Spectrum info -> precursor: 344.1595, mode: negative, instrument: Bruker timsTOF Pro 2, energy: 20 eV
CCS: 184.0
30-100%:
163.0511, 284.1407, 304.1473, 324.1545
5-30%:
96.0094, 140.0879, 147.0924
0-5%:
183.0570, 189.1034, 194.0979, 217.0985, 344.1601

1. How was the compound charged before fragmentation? [M-H]-
2. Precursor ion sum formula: C16H21F3N3O2-
3. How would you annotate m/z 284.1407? C16H18N3O2-
4. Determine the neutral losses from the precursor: FH (hydrogen fluoride) to 324.1545
5. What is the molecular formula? C16H22F3N3O2
6. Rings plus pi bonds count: 6
7. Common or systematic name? 3-(3-cyclopropyl-1,2,4-oxadiazol-5-yl)-N-[(1S,2S)-2-(2,2,2-trifluoroethyl)cyclohexyl]propanamide
8. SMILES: O=C(CCc1nc(C2CC2)no1)NC1CCCCC1CC(F)(F)F
